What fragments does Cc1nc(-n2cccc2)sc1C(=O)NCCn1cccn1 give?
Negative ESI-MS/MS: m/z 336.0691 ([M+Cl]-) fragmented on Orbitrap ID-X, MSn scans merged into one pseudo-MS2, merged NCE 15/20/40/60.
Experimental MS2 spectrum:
70.9958 100
163.0333 10
300.0912 27
